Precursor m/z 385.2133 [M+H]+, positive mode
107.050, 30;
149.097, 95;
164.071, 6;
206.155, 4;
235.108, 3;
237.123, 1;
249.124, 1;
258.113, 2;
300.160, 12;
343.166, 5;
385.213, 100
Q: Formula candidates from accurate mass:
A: C23H24N6 (-0.6 ppm), C22H28N2O4 (+2.9 ppm), C19H29F5O2 (-7.2 ppm), C16H33ClN2O6 (+8.6 ppm), C15H33N2O7P (+9.1 ppm); 63 CHNOPSFCl formulas within 10 ppm
Q: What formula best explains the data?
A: C22H28N2O4
Q: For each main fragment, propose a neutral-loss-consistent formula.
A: 343.166 C19H23N2O4+, 206.155 C13H20NO+, 164.071 C9H10NO2+, 149.097 C10H13O+, 107.050 C7H7O+
Q: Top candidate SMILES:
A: CCN(CC(=O)Nc1ccc2c(c1)OCCO2)Cc1ccccc1OC(C)C
Q: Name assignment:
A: N-(2,3-dihydro-1,4-benzodioxin-6-yl)-2-[ethyl({[2-(propan-2-yloxy)phenyl]methyl})amino]acetamide
Q: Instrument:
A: Bruker timsTOF Pro 2
Q: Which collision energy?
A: 20 eV
Q: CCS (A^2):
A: 193.5
